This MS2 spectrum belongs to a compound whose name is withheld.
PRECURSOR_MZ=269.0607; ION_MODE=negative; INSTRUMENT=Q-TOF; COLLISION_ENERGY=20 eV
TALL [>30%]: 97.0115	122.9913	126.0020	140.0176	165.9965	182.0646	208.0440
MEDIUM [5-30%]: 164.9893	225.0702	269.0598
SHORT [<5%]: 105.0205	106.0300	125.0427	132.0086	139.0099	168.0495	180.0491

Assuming [M-H]-, what neutral mass results? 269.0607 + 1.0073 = 270.0680 Da.
Candidate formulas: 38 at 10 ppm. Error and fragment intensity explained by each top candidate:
C11H14N2O4S +2.0 ppm, 100%
C8H12F2N2O6 +6.0 ppm, 89%
C9H11FN6OS -7.2 ppm, 94%
C9H11FN6OS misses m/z 225.0702; C11H14N2O4S gets it as C10H13N2O2S-.
We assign C11H14N2O4S, which fits the MS/MS peaks best (+2.0 ppm; RDBE = 6).
Can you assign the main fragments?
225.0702 C10H13N2O2S-, loss of carbon dioxide (CO2)
208.0440 C10H10NO2S-, loss of CH3NO2
182.0646 C9H12NOS-, loss of C2HNO3
165.9965 C7H4NO2S-, loss of C4H9NO2
164.9893 C7H3NO2S-, loss of C4H10NO2
140.0176 C6H6NOS-, loss of C5H7NO3
126.0020 C5H4NOS-, loss of C6H9NO3
122.9913 C6H3OS-, loss of C5H10N2O3
97.0115 C5H5S-, loss of C6H8N2O4
Substructure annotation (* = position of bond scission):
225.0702 *CN(CCC)C(=O)c1ccc(C(N)=O)s1
182.0646 *CN(CCC)C(=O)c1ccc(*)s1
126.0020 *c1ccc(C(N)=O)s1
This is 2-[1-(5-carbamoylthiophen-2-yl)-N-propylformamido]acetic acid (C11H14N2O4S): C(C(=O)O)N(CCC)C(=O)c1ccc(C(N)=O)s1
